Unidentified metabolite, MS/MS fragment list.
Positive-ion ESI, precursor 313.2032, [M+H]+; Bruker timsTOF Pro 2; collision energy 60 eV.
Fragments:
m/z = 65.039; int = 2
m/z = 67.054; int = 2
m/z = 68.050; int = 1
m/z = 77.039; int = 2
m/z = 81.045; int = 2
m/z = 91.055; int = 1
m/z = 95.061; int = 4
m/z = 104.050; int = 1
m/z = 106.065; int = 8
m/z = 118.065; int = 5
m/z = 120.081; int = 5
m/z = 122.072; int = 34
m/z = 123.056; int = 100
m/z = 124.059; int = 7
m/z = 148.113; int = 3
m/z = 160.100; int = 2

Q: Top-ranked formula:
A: C18H24N4O
Q: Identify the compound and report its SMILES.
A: CCC1CN(c2ccccc2)CCN1C(=O)c1n[nH]c(C)c1C
